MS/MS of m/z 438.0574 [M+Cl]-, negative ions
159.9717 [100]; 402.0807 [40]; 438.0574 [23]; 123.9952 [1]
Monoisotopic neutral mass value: 403.0888
State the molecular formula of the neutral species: C17H23Cl2N3O2S
Which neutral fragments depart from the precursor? ClH (hydrogen chloride) to 402.0807
Molecular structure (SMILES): c1cc(Cl)c(Cl)cc1NC(=O)NCC1(N2CCOCC2)CCSCC1
Which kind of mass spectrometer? Orbitrap ID-X
CE: NCE 20/30/60 merged
